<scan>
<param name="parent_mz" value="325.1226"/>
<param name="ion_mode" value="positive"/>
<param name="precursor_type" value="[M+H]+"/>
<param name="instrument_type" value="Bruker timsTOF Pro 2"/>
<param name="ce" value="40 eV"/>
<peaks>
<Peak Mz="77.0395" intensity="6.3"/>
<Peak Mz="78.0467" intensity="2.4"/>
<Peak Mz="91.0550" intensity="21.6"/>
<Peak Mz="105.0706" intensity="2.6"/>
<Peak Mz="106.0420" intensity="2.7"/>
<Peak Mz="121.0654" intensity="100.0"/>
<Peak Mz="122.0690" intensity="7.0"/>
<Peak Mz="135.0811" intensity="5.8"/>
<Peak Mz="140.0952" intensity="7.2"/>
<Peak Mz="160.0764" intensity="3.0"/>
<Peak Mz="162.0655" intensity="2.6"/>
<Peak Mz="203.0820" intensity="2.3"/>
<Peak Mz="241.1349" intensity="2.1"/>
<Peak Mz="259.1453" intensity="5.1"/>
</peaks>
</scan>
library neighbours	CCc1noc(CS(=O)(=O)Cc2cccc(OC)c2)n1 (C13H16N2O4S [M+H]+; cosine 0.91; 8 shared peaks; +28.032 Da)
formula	C15H20N2O4S
fragments	140.0952 C7H12N2O+; 121.0654 C8H9O+; 91.0550 C7H7+; 77.0395 C6H5+
rdbe	7
name	2-tert-butyl-5-{[(3-methoxyphenyl)methanesulfonyl]methyl}-1,3,4-oxadiazole
smiles	COc1cccc(CS(=O)(=O)Cc2nnc(C(C)(C)C)o2)c1
